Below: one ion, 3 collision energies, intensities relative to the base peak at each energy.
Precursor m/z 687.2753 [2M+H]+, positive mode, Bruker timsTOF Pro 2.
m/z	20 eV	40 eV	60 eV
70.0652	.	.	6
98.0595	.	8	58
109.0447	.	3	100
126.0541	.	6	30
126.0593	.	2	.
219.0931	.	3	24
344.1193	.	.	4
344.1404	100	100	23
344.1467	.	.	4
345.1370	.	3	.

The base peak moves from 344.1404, C18H19FN3O3+, at the lowest energy to 109.0447, C7H6F+, at the highest.
fragments	344.1404 C18H19FN3O3+, 219.0931 C12H12FN2O+, 126.0541 C6H8NO2+, 109.0447 C7H6F+, 98.0595 C5H8NO+
formula	C18H18FN3O3
smiles	O=C(CN1CCCC1=O)Nc1ccc(=O)n(Cc2cccc(F)c2)c1
